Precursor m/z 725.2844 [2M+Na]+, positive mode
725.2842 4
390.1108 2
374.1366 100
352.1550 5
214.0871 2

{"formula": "C21H21NO4", "smiles": "O(C)c1ccc(OC)c(C2CCCN2C(=O)c2cc3ccccc3o2)c1", "instrument": "Bruker timsTOF Pro 2", "collision_energy": "20/40/60 eV combined", "ccs": "265.9"}
